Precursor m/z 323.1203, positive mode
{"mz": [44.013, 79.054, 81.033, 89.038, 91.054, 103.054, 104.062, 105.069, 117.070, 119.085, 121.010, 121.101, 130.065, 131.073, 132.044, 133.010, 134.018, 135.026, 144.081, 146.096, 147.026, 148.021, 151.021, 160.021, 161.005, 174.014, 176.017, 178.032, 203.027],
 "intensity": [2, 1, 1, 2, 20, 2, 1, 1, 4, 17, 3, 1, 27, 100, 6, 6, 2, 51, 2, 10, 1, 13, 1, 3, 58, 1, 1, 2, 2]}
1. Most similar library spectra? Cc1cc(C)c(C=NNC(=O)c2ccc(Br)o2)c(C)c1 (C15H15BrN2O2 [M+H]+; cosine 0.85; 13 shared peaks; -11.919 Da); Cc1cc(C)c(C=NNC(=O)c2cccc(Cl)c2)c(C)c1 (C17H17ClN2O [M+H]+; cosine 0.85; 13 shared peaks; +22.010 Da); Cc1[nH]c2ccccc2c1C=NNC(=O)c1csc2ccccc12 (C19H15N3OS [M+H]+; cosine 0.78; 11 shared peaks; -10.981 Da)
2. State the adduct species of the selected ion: [M+H]+
3. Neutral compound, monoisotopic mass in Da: 322.1140
4. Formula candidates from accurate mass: C16H16F2N2O3 (+0.4 ppm), C13H21Cl2FN4 (+0.9 ppm), C21H19ClO (+1.8 ppm), C12H15FN8S (+1.8 ppm), C19H18N2OS (-3.0 ppm); 31 CHNOPSFCl formulas within 5 ppm
5. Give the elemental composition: C19H18N2OS
6. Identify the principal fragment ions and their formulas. 161.005 C9H5OS+; 148.021 C8H6NS+; 146.096 C10H12N+; 135.026 C8H7S+; 131.073 C9H9N+; 130.065 C9H8N+; 119.085 C9H11+; 91.054 C7H7+
7. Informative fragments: 91.054 = benzyl/tropylium
8. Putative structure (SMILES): Cc1cc(C)cc(C)c1C=NNC(=O)c1csc2ccccc12
9. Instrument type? Orbitrap ID-X
10. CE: NCE 60%
